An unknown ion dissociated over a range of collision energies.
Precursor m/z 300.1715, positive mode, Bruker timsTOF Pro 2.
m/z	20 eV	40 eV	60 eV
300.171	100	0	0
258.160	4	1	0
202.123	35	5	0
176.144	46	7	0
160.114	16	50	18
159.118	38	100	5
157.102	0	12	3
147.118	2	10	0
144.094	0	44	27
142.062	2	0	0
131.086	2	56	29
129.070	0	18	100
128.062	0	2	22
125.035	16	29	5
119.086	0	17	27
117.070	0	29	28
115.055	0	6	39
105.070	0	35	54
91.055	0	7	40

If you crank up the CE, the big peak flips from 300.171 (C17H22N3O2+) to 129.070 (C10H9+).
Adduct: [M+H]+
Formula: C17H21N3O2
Smiles: Cc1cc(NC(=O)N2CCc3c(cccc3C(C)C)C2)no1
